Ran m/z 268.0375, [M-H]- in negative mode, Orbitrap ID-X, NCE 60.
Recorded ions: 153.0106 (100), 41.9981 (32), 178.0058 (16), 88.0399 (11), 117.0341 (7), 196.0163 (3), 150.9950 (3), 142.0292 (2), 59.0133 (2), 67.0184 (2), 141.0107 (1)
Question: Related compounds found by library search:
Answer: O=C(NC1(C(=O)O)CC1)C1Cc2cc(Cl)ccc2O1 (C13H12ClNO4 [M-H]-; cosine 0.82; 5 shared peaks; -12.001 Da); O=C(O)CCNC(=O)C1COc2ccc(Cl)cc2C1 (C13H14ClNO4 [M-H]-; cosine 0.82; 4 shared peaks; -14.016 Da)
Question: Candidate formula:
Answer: C12H12ClNO4
Question: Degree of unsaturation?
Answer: 7
Question: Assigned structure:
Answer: O=C(O)CCNC(=O)C1Cc2cc(Cl)ccc2O1
Question: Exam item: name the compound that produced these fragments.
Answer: 3-[(5-chloro-2,3-dihydro-1-benzofuran-2-yl)formamido]propanoic acid
